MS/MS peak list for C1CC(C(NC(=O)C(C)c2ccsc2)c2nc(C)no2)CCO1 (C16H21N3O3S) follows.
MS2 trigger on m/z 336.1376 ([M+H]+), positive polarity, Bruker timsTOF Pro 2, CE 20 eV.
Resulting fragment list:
abundant (30-100%) | 111.027
less abundant (5-30%) | 114.092, 198.124, 336.138
low abundance (0-5%) | 97.065, 113.023, 139.022, 181.098, 252.105
CCS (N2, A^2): 176.2
